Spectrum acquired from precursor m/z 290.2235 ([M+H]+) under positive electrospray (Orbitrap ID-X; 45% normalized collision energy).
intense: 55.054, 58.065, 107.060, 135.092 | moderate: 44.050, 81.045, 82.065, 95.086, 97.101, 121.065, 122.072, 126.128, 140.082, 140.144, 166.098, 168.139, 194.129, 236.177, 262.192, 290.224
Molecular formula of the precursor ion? C17H28N3O+
Major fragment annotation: 135.092 C8H11N2+, 107.060 C6H7N2+, 55.054 C4H7+
What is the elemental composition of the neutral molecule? C17H27N3O
Structure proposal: CN(CC1CCCCC1)C(=O)Cn1cc(C2CCC2)cn1
